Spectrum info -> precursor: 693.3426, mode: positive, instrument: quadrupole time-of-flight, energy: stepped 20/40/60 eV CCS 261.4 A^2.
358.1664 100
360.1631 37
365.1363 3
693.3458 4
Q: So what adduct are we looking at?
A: [2M+Na]+
Q: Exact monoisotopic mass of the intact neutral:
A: 335.1764
Q: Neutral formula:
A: C18H26ClN3O
Q: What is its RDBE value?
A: 7
